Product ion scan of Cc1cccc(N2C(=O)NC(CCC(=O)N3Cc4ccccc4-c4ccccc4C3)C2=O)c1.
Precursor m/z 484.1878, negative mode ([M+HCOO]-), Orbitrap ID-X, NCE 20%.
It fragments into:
Mass | I(rel) | Annotation
---: | ---: | ---:
438.1822 | 1.00 | C27H24N3O3-
189.0662 | 0.66 | C10H9N2O2-
201.0662 | 0.26 | C11H9N2O2-
243.0766 | 0.13 | C13H11N2O3-
44.9977 | 0.04 | 
